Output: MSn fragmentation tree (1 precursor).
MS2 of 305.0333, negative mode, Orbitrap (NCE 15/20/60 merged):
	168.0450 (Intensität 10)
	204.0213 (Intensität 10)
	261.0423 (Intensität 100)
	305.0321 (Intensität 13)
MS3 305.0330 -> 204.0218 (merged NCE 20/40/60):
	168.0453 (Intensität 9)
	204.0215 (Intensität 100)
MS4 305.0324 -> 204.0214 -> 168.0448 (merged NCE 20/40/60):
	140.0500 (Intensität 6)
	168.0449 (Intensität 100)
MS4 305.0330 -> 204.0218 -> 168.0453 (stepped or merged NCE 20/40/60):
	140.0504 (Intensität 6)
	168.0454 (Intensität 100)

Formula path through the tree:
C14H10ClN2O4- -(C3H3NO3)-> C11H7ClNO- -(ClH)-> C11H6NO-
C14H10ClN2O4- -(C3H3NO3)-> C11H7ClNO- -(ClH)-> C11H6NO-
State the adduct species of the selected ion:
[M-H]-
Top-ranked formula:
C14H11ClN2O4
Identify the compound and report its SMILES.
O=C(O)CNC(=O)c1ncc(-c2cccc(Cl)c2)cc1O
Compound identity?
Vadadustat
